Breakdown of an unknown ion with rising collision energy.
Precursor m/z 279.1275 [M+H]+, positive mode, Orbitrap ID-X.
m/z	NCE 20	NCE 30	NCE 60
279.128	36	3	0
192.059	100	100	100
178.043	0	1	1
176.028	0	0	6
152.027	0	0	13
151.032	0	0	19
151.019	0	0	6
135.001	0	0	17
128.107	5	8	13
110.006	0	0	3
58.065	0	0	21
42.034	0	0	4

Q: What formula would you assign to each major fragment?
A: 192.059 C9H10N3S+, 152.027 C6H6N3S+, 135.001 C6H3N2S+, 128.107 C7H14NO+, 58.065 C3H8N+
Q: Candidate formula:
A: C13H18N4OS
Q: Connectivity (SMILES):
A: c1(NC(C)CN2CCOCC2)ncnc2sccc12
